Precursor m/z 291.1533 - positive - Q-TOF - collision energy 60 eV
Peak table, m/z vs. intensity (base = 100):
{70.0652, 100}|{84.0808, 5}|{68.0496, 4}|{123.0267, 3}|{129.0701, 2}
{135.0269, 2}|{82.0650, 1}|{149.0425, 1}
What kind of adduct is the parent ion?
[M+H]+
Which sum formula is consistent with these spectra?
C16H22N2OS
Report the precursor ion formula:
C16H23N2OS+
Note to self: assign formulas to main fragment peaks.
84.0808 C5H10N+; 70.0652 C4H8N+; 68.0496 C4H6N+
Give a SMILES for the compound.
C1CCC(C(=O)N2CCC(CSc3ccccc3)C2)N1
